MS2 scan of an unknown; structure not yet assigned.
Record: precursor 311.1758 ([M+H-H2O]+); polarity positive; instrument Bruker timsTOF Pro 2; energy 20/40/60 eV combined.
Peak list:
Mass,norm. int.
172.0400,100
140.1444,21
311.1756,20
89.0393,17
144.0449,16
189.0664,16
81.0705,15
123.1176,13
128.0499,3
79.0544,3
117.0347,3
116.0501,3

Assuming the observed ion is [M+H-H2O]+, M is 311.1758 + 17.0033 = 328.1791 Da.
Only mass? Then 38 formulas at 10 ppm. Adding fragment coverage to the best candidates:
C19H24N2O3 +1.2 ppm, 100%
C13H25N6O2P +4.3 ppm, 100%
C12H21FN8O2 +5.9 ppm, 100%
Rather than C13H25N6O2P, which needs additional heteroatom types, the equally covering C19H24N2O3 is selected (+1.2 ppm, RDBE 9).
Explaining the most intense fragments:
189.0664 C10H9N2O2+, loss of C9H14
172.0400 C10H6NO2+, loss of C9H17N
144.0449 C9H6NO+, loss of C10H17NO
140.1444 C9H18N+, loss of C10H5NO2
128.0499 C9H6N+, loss of C10H17NO2
123.1176 C9H15+, loss of C10H8N2O2
81.0705 C6H9+, loss of C13H14N2O2
Structural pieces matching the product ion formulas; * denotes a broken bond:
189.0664 *NC(=O)c1c[nH]c(=O)c2ccccc12
172.0400 *C(=O)c1c[nH]c(=O)c2ccccc12
144.0449 *c1c[nH]c(=O)c2ccccc12
140.1444 *NCC1(*)CCCC(C)(C)C1
Which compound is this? N-[(1-hydroxy-3,3-dimethylcyclohexyl)methyl]-1-oxo-1,2-dihydroisoquinoline-4-carboxamide, C19H24N2O3, SMILES c1ccc2c(=O)[nH]cc(C(=O)NCC3(O)CCCC(C)(C)C3)c2c1.
